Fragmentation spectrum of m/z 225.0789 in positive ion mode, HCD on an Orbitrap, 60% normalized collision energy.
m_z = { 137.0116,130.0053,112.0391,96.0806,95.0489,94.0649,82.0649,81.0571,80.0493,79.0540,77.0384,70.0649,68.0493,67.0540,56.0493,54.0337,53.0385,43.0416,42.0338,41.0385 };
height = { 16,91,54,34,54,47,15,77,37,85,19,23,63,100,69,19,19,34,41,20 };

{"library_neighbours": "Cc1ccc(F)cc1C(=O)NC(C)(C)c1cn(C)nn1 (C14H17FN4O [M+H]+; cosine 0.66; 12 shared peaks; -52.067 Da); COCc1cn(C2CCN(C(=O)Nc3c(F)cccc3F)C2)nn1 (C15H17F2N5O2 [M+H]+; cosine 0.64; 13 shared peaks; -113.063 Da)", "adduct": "[M+H]+", "formula": "C11H13ClN2O", "rdbe": "6", "name": "Ropanicant", "smiles": "Clc1ccc(OCC2CC3CC3N2)cn1"}
